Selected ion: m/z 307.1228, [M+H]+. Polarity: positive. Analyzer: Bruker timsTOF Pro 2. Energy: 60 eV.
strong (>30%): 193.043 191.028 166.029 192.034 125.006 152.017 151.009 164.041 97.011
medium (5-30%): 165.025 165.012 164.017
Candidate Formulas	C14H18N4O2S (+1.6 ppm), C11H19FN4O3S (-2.2 ppm), C11H22ClF3N2S (+3.6 ppm), C15H19N2O3P (+7.2 ppm); 42 CHNOPSFCl formulas within 10 ppm
Formula	C14H18N4O2S
Fragments	193.043 C9H9N2OS+, 192.034 C9H8N2OS+, 191.028 C9H7N2OS+
Smiles	CCOc1ccc2nc(N3CCN(C(N)=O)CC3)sc2c1
